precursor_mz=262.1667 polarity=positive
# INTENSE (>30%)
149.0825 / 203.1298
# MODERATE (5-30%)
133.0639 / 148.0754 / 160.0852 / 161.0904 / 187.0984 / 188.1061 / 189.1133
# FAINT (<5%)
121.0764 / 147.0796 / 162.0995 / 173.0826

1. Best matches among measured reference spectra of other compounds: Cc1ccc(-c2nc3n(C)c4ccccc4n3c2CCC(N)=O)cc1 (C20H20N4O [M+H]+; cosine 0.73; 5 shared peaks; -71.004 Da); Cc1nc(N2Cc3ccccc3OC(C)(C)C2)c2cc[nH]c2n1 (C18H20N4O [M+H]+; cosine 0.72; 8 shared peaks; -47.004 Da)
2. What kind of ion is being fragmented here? [M+H]+
3. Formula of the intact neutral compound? C13H19N5O
4. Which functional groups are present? amide, pyridine, pyrazole
5. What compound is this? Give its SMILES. CNC(=O)C(Nc1ccnc2c1cnn2C)C(C)C
6. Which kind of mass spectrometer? Bruker timsTOF Pro 2
7. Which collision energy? 40 eV
8. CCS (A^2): 162.7
